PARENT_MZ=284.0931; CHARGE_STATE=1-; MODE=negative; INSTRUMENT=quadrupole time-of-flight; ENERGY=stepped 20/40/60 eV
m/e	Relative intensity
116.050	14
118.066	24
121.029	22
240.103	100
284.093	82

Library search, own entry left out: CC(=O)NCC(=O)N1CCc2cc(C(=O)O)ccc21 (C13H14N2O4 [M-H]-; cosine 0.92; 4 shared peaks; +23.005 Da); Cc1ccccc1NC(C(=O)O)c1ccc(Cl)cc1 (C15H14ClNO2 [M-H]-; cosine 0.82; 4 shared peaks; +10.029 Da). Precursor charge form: [M-H]-. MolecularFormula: C16H15NO4. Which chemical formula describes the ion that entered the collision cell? C16H14NO4-. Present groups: carboxylic acid, amide, benzene ring, furan. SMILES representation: CCc1ccc(C(=O)N2CCc3cc(C(=O)O)ccc32)o1.
